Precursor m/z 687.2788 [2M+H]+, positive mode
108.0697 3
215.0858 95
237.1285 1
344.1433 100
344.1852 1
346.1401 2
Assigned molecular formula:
C18H21N3O2S
Please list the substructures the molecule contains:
aniline nitrogen, nitrile, sulfonamide, benzene ring
Which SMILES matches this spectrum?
CCCS(=O)(=O)Nc1cccc(NC(C)c2cccc(C#N)c2)c1
Instrument:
Bruker timsTOF Pro 2
Energy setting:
20 eV
CCS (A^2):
251.5
